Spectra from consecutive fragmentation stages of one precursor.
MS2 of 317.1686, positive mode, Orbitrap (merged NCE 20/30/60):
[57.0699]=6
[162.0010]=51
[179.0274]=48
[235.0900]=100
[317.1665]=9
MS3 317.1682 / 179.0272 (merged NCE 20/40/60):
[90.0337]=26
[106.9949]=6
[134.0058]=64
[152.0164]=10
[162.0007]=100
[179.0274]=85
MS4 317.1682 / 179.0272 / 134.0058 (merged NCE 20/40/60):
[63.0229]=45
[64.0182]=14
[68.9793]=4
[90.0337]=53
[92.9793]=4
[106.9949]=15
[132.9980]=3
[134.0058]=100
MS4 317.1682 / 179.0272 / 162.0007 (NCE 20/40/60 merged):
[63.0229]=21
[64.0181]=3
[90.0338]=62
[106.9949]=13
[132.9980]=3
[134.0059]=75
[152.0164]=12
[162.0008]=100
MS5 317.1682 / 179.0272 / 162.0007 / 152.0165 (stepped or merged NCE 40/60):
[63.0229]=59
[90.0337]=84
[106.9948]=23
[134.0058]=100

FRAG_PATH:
C18H25N2OS+, minus C10H18 gives C8H7N2OS+, minus CH3NO gives C7H4NS+
C18H25N2OS+, minus C10H18 gives C8H7N2OS+, minus H3N gives C8H4NOS+
adduct	[M+H]+
formula	C18H24N2OS
name	2-(butylsulfanyl)-3-cyclohexylquinazolin-4(3H)-one
smiles	CCCCSc1nc2ccccc2c(=O)n1C1CCCCC1
